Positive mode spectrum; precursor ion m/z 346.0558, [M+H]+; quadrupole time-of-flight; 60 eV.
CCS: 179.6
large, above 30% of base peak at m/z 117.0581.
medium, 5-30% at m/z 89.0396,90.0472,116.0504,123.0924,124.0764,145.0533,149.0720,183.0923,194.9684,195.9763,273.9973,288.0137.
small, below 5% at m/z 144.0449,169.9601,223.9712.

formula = C16H16BrN3O
smiles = Cc1cc(NC(=O)c2cc(Br)cnc2C2CC2)cc(C)n1
